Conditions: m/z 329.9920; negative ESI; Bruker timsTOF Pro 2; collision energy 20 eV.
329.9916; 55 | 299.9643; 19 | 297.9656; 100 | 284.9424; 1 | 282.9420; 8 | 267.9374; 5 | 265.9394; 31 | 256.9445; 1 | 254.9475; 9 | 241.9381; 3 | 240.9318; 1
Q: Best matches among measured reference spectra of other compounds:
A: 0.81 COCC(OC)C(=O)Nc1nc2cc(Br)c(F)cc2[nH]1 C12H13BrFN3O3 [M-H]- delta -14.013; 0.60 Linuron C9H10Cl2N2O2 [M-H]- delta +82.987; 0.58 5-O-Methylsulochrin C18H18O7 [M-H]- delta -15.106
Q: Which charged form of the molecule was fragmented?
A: [M-H]-
Q: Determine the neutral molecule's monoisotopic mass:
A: 330.9990
Q: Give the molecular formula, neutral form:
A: C11H14BrN3O2S
Q: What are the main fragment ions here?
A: 297.9656 C10H9BrN3OS-, 265.9394 C9H5BrN3S-, 241.9381 C7H5BrN3S-
Q: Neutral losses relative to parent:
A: CH4O (methanol) to 297.9656
Q: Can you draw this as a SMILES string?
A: COC(CSc1nc2cc(Br)c(C)nc2[nH]1)OC
Q: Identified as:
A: 6-bromo-2-[(2,2-dimethoxyethyl)sulfanyl]-5-methyl-3H-imidazo[4,5-b]pyridine
